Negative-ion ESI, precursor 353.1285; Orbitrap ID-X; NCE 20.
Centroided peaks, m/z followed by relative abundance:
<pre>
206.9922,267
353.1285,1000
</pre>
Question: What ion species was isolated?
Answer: [M+Cl]-
Question: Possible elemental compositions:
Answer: C20H21F3 (-1.4 ppm), C15H27O5P (-1.6 ppm), C16H27ClO4 (-2.2 ppm), C15H27FN2S2 (-2.7 ppm), C15H19FN6O (-4.2 ppm); 17 CHNOPSFCl formulas within 5 ppm
Question: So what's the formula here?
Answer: C15H19FN6O
